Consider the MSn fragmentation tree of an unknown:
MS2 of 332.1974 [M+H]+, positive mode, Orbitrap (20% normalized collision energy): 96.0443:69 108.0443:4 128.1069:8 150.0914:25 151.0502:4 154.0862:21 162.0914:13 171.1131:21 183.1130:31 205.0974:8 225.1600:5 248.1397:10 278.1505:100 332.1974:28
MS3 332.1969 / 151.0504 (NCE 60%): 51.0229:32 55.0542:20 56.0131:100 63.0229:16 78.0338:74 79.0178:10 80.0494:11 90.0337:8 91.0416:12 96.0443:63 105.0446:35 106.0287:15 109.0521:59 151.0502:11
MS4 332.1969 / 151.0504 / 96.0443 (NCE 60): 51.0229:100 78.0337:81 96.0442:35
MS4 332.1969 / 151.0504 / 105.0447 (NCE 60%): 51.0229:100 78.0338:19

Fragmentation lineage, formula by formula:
C18H26N3O3+, minus C11H19NO gives C7H7N2O2+, minus C2HNO gives C5H6NO+
C18H26N3O3+, minus C11H19NO gives C7H7N2O2+, minus CH2O2 gives C6H5N2+
What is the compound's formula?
C18H25N3O3
Structure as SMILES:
C1CC2(CCO2)CCN1C(=O)NCc1ccc(OCC2CC2)nc1
